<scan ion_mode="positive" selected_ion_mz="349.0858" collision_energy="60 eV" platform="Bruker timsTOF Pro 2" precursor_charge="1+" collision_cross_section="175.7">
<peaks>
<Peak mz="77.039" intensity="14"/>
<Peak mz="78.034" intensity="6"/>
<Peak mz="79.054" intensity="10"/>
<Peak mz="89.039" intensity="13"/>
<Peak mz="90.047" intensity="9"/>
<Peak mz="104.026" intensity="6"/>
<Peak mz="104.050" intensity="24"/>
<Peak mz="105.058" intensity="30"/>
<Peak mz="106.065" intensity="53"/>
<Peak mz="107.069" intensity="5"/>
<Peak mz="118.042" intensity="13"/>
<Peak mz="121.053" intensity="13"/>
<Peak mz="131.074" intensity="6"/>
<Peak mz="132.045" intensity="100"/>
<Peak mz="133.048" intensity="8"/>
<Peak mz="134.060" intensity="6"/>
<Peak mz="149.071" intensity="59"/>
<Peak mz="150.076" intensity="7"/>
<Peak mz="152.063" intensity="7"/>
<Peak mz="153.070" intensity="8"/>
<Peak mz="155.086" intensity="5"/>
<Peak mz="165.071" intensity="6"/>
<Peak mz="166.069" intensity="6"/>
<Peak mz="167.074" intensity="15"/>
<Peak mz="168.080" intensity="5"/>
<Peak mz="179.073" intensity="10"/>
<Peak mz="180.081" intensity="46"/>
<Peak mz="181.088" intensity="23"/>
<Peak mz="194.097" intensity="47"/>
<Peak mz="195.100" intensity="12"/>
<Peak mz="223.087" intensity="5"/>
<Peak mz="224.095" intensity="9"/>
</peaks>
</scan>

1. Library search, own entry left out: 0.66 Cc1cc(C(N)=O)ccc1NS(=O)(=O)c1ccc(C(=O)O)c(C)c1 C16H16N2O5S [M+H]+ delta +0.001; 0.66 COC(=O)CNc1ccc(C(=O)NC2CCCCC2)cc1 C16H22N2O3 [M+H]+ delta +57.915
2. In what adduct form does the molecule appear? [M+H]+
3. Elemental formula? C16H16N2O5S
4. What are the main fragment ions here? 149.071 C8H9N2O+; 132.045 C8H6NO+; 106.065 C7H8N+
5. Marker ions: 77.039 = phenyl
6. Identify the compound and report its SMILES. Cc1cc(S(=O)(=O)N(C)c2ccc(C(N)=O)cc2)ccc1C(=O)O
